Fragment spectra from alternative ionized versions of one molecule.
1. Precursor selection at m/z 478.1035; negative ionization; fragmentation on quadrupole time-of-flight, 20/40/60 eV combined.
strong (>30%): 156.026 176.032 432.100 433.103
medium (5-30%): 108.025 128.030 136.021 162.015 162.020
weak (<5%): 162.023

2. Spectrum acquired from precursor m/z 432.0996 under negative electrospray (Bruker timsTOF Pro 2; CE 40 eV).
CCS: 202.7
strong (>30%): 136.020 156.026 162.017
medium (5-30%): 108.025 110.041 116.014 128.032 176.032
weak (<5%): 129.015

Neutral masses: 433.1053 from 478.1035 as [M+HCOO]-, 433.1069 from 432.0996 as [M-H]-.
Q: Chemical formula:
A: C21H18F3N3O2S
Q: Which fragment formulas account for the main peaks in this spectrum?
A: from the [M+HCOO]- precursor, 432.100 C21H17F3N3O2S-, 156.026 C7H4F2NO-, 136.021 C7H3FNO-
Q: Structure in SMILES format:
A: O=C(Cn1cccc(C(F)(F)F)c1=O)NC1CCCc2nc(-c3ccccc3)sc21
